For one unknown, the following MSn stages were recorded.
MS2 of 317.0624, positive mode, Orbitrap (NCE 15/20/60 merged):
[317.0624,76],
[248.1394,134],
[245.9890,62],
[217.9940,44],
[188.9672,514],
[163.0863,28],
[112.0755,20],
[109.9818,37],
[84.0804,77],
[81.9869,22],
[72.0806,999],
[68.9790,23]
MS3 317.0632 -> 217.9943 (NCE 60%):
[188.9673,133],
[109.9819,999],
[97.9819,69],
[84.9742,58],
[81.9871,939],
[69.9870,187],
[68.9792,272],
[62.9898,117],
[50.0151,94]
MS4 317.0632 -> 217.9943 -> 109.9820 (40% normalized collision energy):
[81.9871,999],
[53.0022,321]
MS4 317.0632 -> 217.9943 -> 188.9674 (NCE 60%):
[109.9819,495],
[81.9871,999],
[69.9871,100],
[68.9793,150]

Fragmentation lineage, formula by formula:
C12H17N2O4S2+ -(C5H9NO)-> C7H8NO3S2+ -(C2H6NO2S)-> C5H2OS+
C12H17N2O4S2+ -(C5H9NO)-> C7H8NO3S2+ -(CH3N)-> C6H5O3S2+
Adduct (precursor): [M+H]+
What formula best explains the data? C12H16N2O4S2
Name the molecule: 5-methanesulfonyl-N-[2-oxo-2-(pyrrolidin-1-yl)ethyl]thiophene-3-carboxamide
Compound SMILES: CS(=O)(=O)c1cc(C(=O)NCC(=O)N2CCCC2)cs1
